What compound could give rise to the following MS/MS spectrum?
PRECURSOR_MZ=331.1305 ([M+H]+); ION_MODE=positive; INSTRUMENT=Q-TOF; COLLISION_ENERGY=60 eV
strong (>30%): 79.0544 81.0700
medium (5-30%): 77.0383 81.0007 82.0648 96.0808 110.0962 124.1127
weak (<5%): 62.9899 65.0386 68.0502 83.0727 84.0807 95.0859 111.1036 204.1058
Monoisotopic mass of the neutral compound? 330.1225. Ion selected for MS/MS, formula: C12H22F3N2O3S+. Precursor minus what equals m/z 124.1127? C4H8F3NO3S. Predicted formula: C12H21F3N2O3S. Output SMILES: CN(CC(=O)NCC(F)(F)F)C1CCCCC1S(C)(=O)=O.
